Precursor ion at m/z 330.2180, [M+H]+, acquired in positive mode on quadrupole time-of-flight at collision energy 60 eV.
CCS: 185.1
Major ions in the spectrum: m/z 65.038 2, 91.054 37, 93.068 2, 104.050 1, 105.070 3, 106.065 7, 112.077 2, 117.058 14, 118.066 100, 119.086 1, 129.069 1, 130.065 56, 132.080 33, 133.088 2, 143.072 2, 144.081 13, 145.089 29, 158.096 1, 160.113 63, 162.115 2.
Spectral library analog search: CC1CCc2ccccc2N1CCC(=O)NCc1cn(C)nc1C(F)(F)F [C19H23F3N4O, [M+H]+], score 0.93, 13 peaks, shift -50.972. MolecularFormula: C19H27N3O2. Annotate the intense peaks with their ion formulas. 160.113 C11H14N+, 145.089 C10H11N+, 144.081 C10H10N+, 132.080 C9H10N+, 130.065 C9H8N+, 118.066 C8H8N+, 117.058 C8H7N+, 91.054 C7H7+. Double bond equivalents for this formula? 8. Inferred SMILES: CC1CCc2ccccc2N1CCC(=O)NC1CCC(=O)N(C)C1.
